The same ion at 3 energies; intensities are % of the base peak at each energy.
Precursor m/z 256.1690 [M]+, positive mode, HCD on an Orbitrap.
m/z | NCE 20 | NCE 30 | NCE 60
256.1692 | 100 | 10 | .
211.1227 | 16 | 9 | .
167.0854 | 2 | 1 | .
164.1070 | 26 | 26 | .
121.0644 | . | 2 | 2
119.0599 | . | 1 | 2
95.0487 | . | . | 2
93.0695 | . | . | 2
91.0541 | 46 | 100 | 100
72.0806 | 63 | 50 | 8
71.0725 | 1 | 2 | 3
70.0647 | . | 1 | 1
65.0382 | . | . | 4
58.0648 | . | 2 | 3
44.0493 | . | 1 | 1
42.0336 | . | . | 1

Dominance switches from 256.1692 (C17H22NO+) to 91.0541 (C7H7+) across the collision energy range.
Product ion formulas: 164.1070 C10H14NO+; 91.0541 C7H7+; 72.0806 C4H10N+. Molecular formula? C17H22NO+. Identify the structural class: Benzene and substituted derivatives / Phenylmethylamines. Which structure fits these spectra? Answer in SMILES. C[N+](C)(CCOc1ccccc1)Cc1ccccc1. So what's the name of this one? Bephenium.
